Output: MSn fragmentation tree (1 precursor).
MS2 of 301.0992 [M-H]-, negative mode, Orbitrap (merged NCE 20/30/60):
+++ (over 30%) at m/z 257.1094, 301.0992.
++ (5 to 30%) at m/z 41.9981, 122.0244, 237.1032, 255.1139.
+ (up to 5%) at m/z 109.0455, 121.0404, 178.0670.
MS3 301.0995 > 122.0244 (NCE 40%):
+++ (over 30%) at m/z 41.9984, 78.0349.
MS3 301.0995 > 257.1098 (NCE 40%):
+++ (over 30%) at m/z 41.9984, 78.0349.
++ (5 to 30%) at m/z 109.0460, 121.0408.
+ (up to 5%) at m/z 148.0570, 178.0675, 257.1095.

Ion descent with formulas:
C16H14FN2O3- -(C10H10FNO)-> C6H4NO2-
C16H14FN2O3- -(CO2)-> C15H14FN2O-
What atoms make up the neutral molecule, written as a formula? C16H15FN2O3. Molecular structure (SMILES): O=C(NCCCc1cccc(F)c1)c1ccnc(C(=O)O)c1.
